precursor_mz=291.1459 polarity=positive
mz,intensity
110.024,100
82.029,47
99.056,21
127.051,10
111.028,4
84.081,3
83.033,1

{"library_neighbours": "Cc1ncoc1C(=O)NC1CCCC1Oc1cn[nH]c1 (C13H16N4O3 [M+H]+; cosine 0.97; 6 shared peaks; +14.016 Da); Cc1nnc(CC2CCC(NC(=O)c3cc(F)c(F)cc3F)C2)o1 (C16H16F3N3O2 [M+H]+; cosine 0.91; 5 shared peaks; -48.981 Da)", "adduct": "[M+H]+", "formula": "C14H18N4O3", "fragments": "127.051 C5H7N2O2+, 110.024 C5H4NO2+, 99.056 C4H7N2O+, 82.029 C4H4NO+", "smiles": "Cc1ncoc1C(=O)NC1CCCC1Oc1cnn(C)c1", "instrument": "Bruker timsTOF Pro 2", "collision_energy": "40 eV", "ccs": "168.5"}
